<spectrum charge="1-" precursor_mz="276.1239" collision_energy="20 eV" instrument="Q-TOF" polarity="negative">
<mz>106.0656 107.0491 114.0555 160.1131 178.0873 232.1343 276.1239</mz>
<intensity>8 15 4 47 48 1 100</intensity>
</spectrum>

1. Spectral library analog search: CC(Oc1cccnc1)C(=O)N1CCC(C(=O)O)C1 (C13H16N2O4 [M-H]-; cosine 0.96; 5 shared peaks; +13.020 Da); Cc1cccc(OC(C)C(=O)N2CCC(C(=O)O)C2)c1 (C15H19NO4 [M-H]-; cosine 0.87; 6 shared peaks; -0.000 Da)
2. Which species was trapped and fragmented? [M-H]-
3. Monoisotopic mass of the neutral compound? 277.1314
4. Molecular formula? C15H19NO4
5. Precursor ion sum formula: C15H18NO4-
6. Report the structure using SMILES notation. Cc1ccc(OC(C)C(=O)N2CCC(C(=O)O)C2)cc1
7. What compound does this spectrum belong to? 1-[2-(4-methylphenoxy)propanoyl]pyrrolidine-3-carboxylic acid
